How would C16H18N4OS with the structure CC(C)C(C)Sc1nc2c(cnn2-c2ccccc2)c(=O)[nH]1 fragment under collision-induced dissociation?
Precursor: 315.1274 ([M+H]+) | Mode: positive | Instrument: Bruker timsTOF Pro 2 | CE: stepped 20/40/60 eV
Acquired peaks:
质荷比, 相对强度
315.1286, 0.24
245.0508, 1.00
228.0236, 0.23
211.0624, 0.03
202.0442, 0.03
186.0671, 0.13
169.0413, 0.07
159.0645, 0.02
158.0722, 0.06
144.0483, 0.09
143.0613, 0.04
141.0455, 0.03
131.0615, 0.06
119.0610, 0.03
116.0501, 0.03
114.0346, 0.03
